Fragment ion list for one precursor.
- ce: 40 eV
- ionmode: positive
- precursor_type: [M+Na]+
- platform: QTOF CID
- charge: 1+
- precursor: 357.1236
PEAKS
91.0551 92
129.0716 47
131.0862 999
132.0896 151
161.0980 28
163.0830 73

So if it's [M+Na]+, the molecule itself is 357.1236 - 22.9892 = 334.1344 Da.
Within 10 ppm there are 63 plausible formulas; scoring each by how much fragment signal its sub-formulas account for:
C14H20F2N2O5 +1.1 ppm, 100%
C17H22N2O3S -2.2 ppm, 100%
C15H16F2N6O -3.0 ppm, 100%
C10H22N8OS2 -4.2 ppm, 100%
C17H19FN2O4 +4.5 ppm, 100%
Coverage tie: C17H22N2O3S and C14H20F2N2O5. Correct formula C17H22N2O3S, mass error -2.2 ppm, RDBE 8.
The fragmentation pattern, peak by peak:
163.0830 C7H12N2NaO+, loss of C10H10O2S
131.0862 C10H11+, loss of C7H11N2NaO3S
91.0551 C7H7+, loss of C10H15N2NaO3S; benzyl/tropylium
Hence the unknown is CC(C)(C)c1nc(CS(=O)(=O)C2CCCc3ccccc32)no1, corresponding to C17H22N2O3S.
